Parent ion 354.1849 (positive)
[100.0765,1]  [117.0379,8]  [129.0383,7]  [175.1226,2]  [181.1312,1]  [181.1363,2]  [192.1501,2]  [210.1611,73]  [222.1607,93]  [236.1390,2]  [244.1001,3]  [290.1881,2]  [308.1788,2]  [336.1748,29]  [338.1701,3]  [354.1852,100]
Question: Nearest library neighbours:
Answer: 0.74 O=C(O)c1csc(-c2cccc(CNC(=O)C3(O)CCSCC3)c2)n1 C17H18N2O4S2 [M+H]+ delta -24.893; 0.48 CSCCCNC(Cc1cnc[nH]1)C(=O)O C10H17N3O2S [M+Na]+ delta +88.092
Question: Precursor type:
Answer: [M+H]+
Question: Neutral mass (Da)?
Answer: 353.1773
Question: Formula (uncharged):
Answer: C17H27N3O3S
Question: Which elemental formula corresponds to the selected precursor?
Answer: C17H28N3O3S+
Question: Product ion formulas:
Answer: 336.1748 C17H26N3O2S+, 222.1607 C12H20N3O+, 210.1611 C11H20N3O+
Question: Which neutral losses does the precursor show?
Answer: H2O (water) to 336.1748
Question: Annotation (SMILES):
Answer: CC(C)n1cc(C2CN(C(=O)C3(O)CCSCC3)CC2CO)cn1
Question: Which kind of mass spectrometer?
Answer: Bruker timsTOF Pro 2
Question: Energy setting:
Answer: 20 eV
Question: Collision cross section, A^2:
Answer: 189.2
